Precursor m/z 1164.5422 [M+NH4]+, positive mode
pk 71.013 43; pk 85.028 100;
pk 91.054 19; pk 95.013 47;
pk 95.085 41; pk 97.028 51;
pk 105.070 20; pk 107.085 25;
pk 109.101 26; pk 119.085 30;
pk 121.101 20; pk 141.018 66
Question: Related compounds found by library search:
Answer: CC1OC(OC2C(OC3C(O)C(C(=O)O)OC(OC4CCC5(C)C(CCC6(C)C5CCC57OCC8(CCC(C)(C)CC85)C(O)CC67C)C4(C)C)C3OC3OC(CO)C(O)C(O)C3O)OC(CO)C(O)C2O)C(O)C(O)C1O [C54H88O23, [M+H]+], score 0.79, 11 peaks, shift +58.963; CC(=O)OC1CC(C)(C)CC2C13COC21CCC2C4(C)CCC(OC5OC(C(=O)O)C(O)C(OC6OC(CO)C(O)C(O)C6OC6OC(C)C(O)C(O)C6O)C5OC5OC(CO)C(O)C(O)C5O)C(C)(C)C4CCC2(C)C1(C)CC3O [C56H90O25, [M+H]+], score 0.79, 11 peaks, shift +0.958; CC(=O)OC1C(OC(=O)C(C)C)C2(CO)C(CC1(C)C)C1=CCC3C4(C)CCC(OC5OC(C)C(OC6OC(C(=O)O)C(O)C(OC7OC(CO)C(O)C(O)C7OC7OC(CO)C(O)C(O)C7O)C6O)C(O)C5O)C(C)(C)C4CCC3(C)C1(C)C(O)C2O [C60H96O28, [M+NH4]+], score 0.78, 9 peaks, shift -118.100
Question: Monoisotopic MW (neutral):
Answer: 1146.5094
Question: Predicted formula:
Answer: C54H82O26
Question: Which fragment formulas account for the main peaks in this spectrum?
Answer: 119.085 C9H11+; 97.028 C5H5O2+; 95.013 C5H3O2+; 85.028 C4H5O2+; 71.013 C3H3O2+
Question: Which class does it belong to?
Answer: Lipids and lipid-like molecules > Prenol lipids > Terpene glycosides
Question: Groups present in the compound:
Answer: carboxylic acid; alcohol; glycoside
Question: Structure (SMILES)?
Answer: CC1OC(OC2C(OC3C(OC4C(OC5CCC6(C)C(CCC7(C)C6CC=C6C8CC(C)(C(=O)O)CCC8(C)CCC67C)C5(C)CO)OC(C(=O)O)C(O)C4O)OC(C(=O)O)C(O)C3O)OC(C(=O)O)C(O)C2O)C(O)C(O)C1O
Question: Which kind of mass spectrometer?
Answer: Orbitrap ID-X
Question: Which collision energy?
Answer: NCE 60
